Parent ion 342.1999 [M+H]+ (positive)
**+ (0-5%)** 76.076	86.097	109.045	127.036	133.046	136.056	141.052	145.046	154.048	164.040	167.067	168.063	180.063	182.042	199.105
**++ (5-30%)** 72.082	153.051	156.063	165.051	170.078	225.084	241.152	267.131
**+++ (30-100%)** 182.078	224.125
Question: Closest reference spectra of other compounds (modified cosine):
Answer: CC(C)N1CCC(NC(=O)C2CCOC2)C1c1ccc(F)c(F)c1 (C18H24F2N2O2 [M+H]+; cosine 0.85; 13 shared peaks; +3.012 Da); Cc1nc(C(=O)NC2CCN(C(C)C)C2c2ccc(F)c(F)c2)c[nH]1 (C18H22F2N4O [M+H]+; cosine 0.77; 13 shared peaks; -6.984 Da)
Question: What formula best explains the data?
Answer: C17H25F2N3O2
Question: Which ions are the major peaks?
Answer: 225.084 C11H11F2N2O+, 224.125 C13H16F2N+, 182.078 C10H10F2N+, 170.078 C9H10F2N+, 165.051 C10H7F2+, 156.063 C8H8F2N+, 153.051 C9H7F2+, 72.082 C4H10N+
Question: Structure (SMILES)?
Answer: CC(C)N1CCC(NC(=O)NCCCO)C1c1ccc(F)c(F)c1
Question: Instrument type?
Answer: Bruker timsTOF Pro 2
Question: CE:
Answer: 40 eV
Question: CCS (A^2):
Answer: 182.7
